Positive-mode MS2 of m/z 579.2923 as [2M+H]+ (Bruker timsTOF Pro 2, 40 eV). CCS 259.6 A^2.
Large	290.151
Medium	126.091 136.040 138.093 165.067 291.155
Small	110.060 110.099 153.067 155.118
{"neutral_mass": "289.1426", "formula": "C15H19N3O3", "rdbe": "8", "groups": "amide, pyridine", "name": "N-[(3,5-diethyl-1,2-oxazol-4-yl)methyl]-6-hydroxy-2-methylpyridine-3-carboxamide", "smiles": "CCc1noc(CC)c1CNC(=O)c1ccc(O)nc1C"}
